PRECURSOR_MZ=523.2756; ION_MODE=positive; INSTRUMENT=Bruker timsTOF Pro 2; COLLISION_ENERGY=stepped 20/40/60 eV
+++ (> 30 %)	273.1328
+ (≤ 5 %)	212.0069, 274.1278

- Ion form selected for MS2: [2M+Na]+
- Neutral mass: 250.1430
- Elemental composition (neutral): C12H18N4O2
- What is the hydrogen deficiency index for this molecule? 6
